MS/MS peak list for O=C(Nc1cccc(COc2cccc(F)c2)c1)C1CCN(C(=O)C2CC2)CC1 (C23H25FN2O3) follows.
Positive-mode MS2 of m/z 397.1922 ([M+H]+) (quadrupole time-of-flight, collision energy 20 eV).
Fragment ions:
strong (>30%): 112.0761 [C6H10NO+] 180.1025 285.1602 [C17H21N2O2+] 397.1927 [C23H26FN2O3+]
medium (5-30%): 152.1073 [C9H14NO+] 200.1078 217.1340 [C13H17N2O+] 329.1662 [C19H22FN2O2+]
weak (<5%): 199.1230 [C13H15N2+]
